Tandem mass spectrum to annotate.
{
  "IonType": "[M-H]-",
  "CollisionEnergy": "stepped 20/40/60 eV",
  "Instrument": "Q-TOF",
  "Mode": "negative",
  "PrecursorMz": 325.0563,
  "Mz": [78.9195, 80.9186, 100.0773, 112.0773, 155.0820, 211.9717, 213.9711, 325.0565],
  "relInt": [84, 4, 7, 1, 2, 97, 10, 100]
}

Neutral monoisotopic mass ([M-H]-): 325.0563 + 1.0073 = 326.0636 Da
The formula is C14H19BrN2O2 (+1.8 ppm, RDBE 6).
Given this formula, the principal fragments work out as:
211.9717 C8H7BrNO-, loss of C6H11NO
100.0773 C5H10NO-, loss of C9H8BrNO
78.9195 Br-, loss of C14H18N2O2; bromide
Fragment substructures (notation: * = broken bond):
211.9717 *NC(=O)c1cc(C)cc(Br)c1
100.0773 *CC(=O)NCCC
Thus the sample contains 3-[(3-bromo-5-methylphenyl)formamido]-N-propylpropanamide (C14H19BrN2O2), drawn as CCCNC(=O)CCNC(=O)c1cc(C)cc(Br)c1.
